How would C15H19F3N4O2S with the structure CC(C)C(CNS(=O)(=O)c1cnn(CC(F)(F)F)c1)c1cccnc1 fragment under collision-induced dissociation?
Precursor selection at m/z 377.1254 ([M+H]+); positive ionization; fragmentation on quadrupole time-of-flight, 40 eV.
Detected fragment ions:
{"x": [92.051, 106.066, 120.082, 134.097, 135.105, 148.113, 165.140, 212.995, 227.086, 377.126], "rel": [42, 161, 1000, 38, 137, 44, 47, 55, 33, 697], "assignment": ["", "", "", "", "", "", "", "C5H4F3N2O2S+", "C10H15N2O2S+", "C15H20F3N4O2S+"]}
